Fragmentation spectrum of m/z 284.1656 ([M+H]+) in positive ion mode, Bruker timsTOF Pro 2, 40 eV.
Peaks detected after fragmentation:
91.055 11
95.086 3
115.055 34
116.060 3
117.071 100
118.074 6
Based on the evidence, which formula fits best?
C18H21NO2
Which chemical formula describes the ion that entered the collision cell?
C18H22NO2+
Can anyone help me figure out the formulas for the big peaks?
117.071 C9H9+, 115.055 C9H7+, 91.055 C7H7+
SMILES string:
O=C1CC2(CCCCC2)C(=O)N1CC=Cc1ccccc1
